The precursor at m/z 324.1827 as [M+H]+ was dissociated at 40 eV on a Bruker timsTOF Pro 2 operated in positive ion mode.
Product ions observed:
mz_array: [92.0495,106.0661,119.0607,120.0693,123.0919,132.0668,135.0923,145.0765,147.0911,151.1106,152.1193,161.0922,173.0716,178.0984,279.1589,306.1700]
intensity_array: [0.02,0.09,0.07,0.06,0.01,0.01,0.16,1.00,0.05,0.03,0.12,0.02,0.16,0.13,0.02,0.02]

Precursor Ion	C18H22N5O+
Fragments	178.0984 C9H12N3O+; 173.0716 C10H9N2O+; 152.1193 C8H14N3+; 145.0765 C9H9N2+; 135.0923 C8H11N2+; 120.0693 C7H8N2+; 119.0607 C7H7N2+; 106.0661 C7H8N+
Formula	C18H21N5O
Rdbe	11
Smiles	Cc1cccn2cc(CC(=O)NCc3ccnc(N(C)C)c3)nc12
